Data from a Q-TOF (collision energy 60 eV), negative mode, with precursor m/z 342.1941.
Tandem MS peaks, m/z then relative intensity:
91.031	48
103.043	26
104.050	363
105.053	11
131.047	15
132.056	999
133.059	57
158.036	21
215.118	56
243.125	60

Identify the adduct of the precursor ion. [M-H]-
What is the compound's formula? C18H25N5O2
Identify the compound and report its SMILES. CC(C)CNC(=O)N1CCCC(C(=O)Nc2ccc3c[nH]nc3c2)C1
